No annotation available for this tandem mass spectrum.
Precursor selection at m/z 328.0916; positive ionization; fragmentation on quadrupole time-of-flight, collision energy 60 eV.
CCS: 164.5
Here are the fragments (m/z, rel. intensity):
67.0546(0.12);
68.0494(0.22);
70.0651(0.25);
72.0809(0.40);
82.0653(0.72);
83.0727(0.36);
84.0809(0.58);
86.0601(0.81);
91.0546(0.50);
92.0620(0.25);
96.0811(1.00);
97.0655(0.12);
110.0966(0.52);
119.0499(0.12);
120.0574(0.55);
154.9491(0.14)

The [M+H]+ assignment implies a neutral mass of 328.0916 - 1.0073 = 327.0843 Da.
Allowing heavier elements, C15H22BrNO2 fits at +2.9 ppm (RDBE 5).
Going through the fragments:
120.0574 C8H8O+, loss of C7H15BrNO
110.0966 C7H12N+, loss of C8H11BrO2
96.0811 C6H10N+, loss of C9H13BrO2
91.0546 C7H7+, loss of C8H16BrNO2
86.0601 C4H8NO+, loss of C11H15BrO
84.0809 C5H10N+, loss of C10H13BrO2; tetrahydropyridinium (piperidine type)
82.0653 C5H8N+, loss of C10H15BrO2
Proposed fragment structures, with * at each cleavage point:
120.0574 *CCOc1ccccc1*
96.0811 *CN1CCCC(*)C1
84.0809 *C1CCCN(*)C1
82.0653 *C1CCCN(*)C1
The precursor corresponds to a C15H22BrNO2 species with structure CC(O)C1CCCN(CCOc2ccccc2Br)C1.
Any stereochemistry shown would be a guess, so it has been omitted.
